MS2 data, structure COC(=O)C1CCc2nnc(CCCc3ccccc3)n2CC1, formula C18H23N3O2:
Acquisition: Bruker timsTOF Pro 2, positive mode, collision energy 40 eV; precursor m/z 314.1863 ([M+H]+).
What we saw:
314.1870 (54),
282.1609 (7),
254.1658 (100),
252.1504 (2),
238.1347 (2),
226.1352 (2),
200.1186 (4),
176.1190 (12),
164.1190 (3),
163.1103 (3),
162.1036 (5),
148.0878 (3),
137.0955 (2),
136.0881 (3),
109.0770 (3),
96.0566 (4),
92.0503 (2)
Collision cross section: 172.6
